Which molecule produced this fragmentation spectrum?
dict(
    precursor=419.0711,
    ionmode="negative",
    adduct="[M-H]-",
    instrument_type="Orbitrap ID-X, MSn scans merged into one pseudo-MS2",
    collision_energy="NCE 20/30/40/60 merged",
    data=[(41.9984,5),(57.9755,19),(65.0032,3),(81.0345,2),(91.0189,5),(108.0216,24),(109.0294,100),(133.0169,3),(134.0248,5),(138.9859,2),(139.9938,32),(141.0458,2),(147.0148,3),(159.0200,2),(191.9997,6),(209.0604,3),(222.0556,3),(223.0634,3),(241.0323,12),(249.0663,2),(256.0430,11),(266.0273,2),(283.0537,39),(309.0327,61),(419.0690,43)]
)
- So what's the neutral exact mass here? 420.0780
- Which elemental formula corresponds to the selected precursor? C22H15N2O5S-
- Major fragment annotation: 309.0327 C16H9N2O3S-; 283.0537 C15H11N2O2S-; 134.0248 C7H4NO2-; 109.0294 C6H5O2-; 108.0216 C6H4O2-
- formula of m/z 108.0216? C6H4O2-
- Precursor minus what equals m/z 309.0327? C6H6O2
- Characteristic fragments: 41.9984 = cyanate
- Formula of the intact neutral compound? C22H16N2O5S
- What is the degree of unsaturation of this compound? 16
- Which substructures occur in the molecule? amide; phenol; benzene ring; thiazole
- Structure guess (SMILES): O=C(Nc1nc(-c2ccc(O)c(O)c2)c(-c2ccccc2)s1)c1ccc(O)c(O)c1
- Compound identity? COH29
